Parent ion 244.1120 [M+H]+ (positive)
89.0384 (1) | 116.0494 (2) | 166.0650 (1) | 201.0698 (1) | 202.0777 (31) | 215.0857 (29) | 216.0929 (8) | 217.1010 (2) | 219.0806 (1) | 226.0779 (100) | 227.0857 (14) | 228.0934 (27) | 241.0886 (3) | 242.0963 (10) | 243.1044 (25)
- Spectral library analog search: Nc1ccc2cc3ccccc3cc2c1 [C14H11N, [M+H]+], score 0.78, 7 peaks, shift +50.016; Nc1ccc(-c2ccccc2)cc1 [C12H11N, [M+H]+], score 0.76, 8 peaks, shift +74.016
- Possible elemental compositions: C18H13N (-0.3 ppm), C8H11F2N7 (+1.3 ppm), C7H18FN3O3S (-2.3 ppm), C5H12F3N7O (-3.4 ppm), C9H19ClFNO3 (+4.0 ppm); 8 CHNOPSFCl formulas within 5 ppm
- Formula: C18H13N
- What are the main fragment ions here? 243.1044 C18H13N+, 228.0934 C18H12+, 227.0857 C18H11+, 226.0779 C18H10+
- Structural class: Benzenoids > Phenanthrenes and derivatives > Chrysenes
- Which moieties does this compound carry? aniline nitrogen; benzene ring
- Resolved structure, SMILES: Nc1cc2c3ccccc3ccc2c2ccccc12
- Exam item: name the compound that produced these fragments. 6-Chrysenamine
- Instrument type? Orbitrap ID-X
- Collision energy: NCE 75
